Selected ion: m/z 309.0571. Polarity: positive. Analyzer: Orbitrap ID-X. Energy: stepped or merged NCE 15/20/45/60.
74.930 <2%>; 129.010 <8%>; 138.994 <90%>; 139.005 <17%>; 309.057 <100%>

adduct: [M+H]+
candidate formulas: C13H13ClN4OS (-0.1 ppm), C10H16N2O5S2 (-0.8 ppm), C11H9FN6O2S (+2.1 ppm), C10H8N6O6 (-2.3 ppm); 42 CHNOPSFCl formulas within 5 ppm
formula: C13H13ClN4OS
rdbe: 9
groups: amide; thioether; benzene ring; aryl chloride
smiles: CSc1nnc2n1CCCN2C(=O)c1ccc(Cl)cc1
